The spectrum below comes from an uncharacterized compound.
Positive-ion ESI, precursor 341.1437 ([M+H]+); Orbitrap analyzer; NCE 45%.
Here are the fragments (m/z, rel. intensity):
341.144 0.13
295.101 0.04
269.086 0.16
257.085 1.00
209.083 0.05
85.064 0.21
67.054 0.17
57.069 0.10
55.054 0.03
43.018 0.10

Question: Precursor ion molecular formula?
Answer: C18H21N4OS+
Question: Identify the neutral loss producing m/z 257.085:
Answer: C5H8O
Question: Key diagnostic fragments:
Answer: 57.069 = butyl cation
Question: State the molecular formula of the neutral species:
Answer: C18H20N4OS
Question: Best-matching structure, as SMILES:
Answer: CSc1nc(NCC2CCCO2)c(C#N)c(-c2ccc(C)cc2)n1
